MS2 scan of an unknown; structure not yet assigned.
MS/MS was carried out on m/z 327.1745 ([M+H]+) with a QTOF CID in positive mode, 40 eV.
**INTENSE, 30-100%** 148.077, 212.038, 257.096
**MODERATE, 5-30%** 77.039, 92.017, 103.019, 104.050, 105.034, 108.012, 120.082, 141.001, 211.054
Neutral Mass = 326.1664
Precursor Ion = C16H27N2O3S+
Fragments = 257.096 C11H17N2O3S+, 212.038 C9H10NO3S+, 148.077 C9H10NO+
Diagnostic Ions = 105.034 = benzoyl, 77.039 = phenyl
Formula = C16H26N2O3S
Rdbe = 5
Groups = amide, sulfonamide, benzene ring
Name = 4-(dimethylsulfamoyl)-N-ethyl-N-(3-methylbutan-2-yl)benzamide
Smiles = CCN(C(=O)c1ccc(S(=O)(=O)N(C)C)cc1)C(C)C(C)C
